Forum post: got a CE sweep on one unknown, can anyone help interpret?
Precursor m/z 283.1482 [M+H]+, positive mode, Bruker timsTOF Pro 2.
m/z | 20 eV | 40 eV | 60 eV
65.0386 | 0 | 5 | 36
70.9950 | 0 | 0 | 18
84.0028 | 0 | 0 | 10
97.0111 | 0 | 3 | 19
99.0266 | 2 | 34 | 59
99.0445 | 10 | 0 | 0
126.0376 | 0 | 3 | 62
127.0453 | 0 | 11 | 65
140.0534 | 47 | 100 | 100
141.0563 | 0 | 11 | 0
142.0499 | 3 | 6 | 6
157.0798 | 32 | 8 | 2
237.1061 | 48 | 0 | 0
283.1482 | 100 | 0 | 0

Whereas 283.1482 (C14H23N2O2S+) is the most intense fragment under gentle conditions, 140.0534 (C7H10NS+) prevails under harsh ones.
From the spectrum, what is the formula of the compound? C14H22N2O2S
Which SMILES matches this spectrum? C1(OCC)CC(C(=O)NCCc2sc(C)nc2C)C1
Name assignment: N-[2-(2,4-dimethyl-1,3-thiazol-5-yl)ethyl]-3-ethoxycyclobutane-1-carboxamide
